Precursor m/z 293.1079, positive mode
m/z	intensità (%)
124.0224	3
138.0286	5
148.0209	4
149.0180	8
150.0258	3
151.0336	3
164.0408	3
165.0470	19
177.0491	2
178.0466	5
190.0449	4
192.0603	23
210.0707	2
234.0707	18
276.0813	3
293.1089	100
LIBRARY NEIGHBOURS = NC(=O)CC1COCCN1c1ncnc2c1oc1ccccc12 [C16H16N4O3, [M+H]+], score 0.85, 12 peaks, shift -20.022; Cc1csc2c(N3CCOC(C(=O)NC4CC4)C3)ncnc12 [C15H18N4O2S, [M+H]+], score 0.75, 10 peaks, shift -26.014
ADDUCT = [M+H]+
NEUTRAL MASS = 292.0994
FORMULA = C13H16N4O2S
PRECURSOR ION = C13H17N4O2S+
GROUPS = amide; morpholine; thiophene; pyrimidine
SMILES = O1CCN(c2ncnc3c(C)csc23)C(CC(N)=O)C1
INSTRUMENT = Bruker timsTOF Pro 2
COLLISION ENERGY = stepped 20/40/60 eV
CCS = 161.4
